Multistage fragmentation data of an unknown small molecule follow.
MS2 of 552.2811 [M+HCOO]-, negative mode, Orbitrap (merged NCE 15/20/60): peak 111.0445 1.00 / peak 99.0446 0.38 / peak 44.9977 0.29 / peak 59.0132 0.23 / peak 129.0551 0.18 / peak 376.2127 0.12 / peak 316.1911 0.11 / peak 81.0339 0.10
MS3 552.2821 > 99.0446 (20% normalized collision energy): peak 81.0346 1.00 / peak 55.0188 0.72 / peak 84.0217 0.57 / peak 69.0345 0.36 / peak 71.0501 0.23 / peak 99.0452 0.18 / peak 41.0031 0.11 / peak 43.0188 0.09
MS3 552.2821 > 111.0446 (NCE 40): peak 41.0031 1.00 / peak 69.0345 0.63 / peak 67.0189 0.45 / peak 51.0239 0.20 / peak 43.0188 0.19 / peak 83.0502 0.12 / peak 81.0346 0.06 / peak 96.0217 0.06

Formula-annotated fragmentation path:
C28H42NO10- -(C23H35NO8)-> C5H7O2-
C28H42NO10- -(C22H35NO8)-> C6H7O2-
formula	C27H41NO8
class	Fatty Acyls
smiles	C12(CO1)CC(C)(O)OC(C=CC(C)=CCC1OC(C)C(NC(=O)C=CC(C)OC(C)=O)CC1C)C2O
reported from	Burkholderia thailandensis
